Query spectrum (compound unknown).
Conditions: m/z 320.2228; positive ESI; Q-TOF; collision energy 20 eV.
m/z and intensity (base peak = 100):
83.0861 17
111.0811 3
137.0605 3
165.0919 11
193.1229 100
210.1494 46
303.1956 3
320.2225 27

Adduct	[M+H]+
Neutral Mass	319.2147
Precursor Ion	C19H30NO3+
Fragments	303.1956 C19H27O3+, 210.1494 C12H20NO2+, 193.1229 C12H17O2+, 165.0919 C10H13O2+, 137.0605 C8H9O2+, 83.0861 C6H11+
Neutral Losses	H3N (ammonia) to 303.1956
Formula	C19H29NO3
Name	N-[2-(3,4-diethoxyphenyl)ethyl]cyclohexanecarboxamide
Smiles	CCOc1ccc(CCNC(=O)C2CCCCC2)cc1OCC
